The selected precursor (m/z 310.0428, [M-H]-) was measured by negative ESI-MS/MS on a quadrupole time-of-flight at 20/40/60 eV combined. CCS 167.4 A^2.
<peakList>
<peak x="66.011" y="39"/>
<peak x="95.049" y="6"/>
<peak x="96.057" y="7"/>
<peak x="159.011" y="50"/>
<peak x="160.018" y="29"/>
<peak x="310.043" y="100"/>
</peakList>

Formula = C13H14ClN3O2S
Groups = sulfone; benzene ring; aryl chloride
Smiles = C1Cc2c(Cl)cccc2C1S(=O)(=O)c1nnc(CC)[nH]1
